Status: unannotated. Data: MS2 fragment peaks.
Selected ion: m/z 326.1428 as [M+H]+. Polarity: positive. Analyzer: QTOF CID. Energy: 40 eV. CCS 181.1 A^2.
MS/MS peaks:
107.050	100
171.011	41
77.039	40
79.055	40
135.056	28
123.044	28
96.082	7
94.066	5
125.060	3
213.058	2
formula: C16H23NO4S
smiles: c1c(S(=O)(=O)N2CC3C(CO)C3C2)ccc(OC(C)C)c1C
